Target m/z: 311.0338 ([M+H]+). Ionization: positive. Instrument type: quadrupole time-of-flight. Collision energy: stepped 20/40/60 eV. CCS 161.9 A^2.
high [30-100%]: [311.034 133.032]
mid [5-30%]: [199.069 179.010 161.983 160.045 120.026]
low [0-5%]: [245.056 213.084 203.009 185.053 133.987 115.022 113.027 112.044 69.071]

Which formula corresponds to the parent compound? C10H12F2N2O3S2
Total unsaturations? 5
Please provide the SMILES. O=S1(=O)CC(CCSc2nc(O)cc(C(F)F)n2)C1
